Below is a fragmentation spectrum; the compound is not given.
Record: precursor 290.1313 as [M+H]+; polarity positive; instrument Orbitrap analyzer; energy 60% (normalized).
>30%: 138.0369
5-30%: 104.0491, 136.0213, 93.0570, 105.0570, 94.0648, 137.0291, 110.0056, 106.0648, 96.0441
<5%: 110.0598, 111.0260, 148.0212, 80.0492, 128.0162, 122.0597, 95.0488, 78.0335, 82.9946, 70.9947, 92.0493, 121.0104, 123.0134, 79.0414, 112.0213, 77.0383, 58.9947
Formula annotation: C15H19N3OS
Give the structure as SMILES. CCSc1cccnc1C(=O)N1CCC(C)(C#N)CC1
